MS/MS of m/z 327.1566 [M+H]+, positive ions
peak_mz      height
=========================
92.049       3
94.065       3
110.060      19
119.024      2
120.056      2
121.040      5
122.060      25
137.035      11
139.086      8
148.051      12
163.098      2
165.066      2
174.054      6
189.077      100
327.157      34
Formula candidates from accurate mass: C18H21F3O2 (-0.1 ppm), C16H18N6O2 (+0.6 ppm), C13H27FN2O2S2 (-1.5 ppm), C11H19ClN10 (+3.2 ppm), C11H18F4N6O (+4.6 ppm); 25 CHNOPSFCl formulas within 5 ppm. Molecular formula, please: C16H18N6O2. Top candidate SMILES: COc1ncccc1CNC(=O)Nc1cnc2c(c1)c(C)nn2C. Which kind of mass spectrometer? Orbitrap ID-X. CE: stepped or merged NCE 20/30/60.
